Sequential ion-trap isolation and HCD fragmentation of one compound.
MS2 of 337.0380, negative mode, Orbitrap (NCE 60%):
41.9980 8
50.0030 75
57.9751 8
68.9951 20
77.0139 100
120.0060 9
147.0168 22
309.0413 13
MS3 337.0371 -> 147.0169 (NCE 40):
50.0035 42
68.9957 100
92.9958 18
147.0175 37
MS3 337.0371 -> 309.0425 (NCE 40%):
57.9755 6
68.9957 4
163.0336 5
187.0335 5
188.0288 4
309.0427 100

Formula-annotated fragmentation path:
C14H8F3N4OS- -(C9H6N2OS)-> C5H2F3N2-
C14H8F3N4OS- -(CO)-> C13H8F3N4S-
So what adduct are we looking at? [M-H]-
Q: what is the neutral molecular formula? C14H9F3N4OS
Please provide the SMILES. Cc1cccc2sc(NC(=O)c3nccc(C(F)(F)F)n3)nc12
